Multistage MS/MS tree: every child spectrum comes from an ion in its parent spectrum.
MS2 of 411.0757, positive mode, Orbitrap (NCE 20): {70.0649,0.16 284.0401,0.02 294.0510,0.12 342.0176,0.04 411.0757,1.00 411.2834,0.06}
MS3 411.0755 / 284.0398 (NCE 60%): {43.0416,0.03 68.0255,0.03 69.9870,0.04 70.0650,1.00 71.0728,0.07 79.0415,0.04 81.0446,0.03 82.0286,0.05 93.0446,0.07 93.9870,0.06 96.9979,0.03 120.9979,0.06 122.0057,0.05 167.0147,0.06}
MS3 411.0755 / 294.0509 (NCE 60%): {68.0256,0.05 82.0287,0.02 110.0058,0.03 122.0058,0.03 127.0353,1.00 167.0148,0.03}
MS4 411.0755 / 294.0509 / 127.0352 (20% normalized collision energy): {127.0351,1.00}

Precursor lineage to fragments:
C17H17F2N4O2S2+, minus C7H5F2 gives C10H12N4O2S2+
1. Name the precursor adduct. [M+H]+
2. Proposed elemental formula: C17H16F2N4O2S2
3. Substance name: 1-[(3-{[(3,5-DIFLUOROPHENYL)METHYL]SULFANYL}-[1,2,4]TRIAZOLO[4,3-A]PYRIDIN-8-YL)SULFONYL]PYRROLIDINE
4. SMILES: O=S(=O)(c1cccn2c(SCc3cc(F)cc(F)c3)nnc12)N1CCCC1
